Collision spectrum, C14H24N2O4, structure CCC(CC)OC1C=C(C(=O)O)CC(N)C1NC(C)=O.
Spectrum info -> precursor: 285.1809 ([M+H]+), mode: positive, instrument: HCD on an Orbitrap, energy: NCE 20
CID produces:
strong (>30%): 138.0546 180.0652 197.0917 198.0758
medium (5-30%): 94.0648 120.0440 137.0706 162.0546 179.0813 215.1023
weak (<5%): 60.0441 111.0436 136.0754 139.0386 268.1540
